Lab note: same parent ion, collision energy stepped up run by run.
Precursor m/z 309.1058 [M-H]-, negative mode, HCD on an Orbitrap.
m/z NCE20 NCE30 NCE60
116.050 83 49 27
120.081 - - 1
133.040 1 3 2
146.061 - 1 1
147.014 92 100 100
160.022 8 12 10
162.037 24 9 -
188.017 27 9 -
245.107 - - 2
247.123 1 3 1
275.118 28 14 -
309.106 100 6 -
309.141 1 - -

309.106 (C18H17N2OS-) is most intense at low collision energy but is overtaken by 147.014 (C8H5NS-) at high collision energy.
{"fragments": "188.017 C10H6NOS-, 162.037 C9H8NS-, 160.022 C9H6NS-, 147.014 C8H5NS-, 116.050 C8H6N-", "formula": "C18H18N2OS", "smiles": "Cc1cc(C)cc(NC(=O)CSc2c[nH]c3ccccc23)c1"}
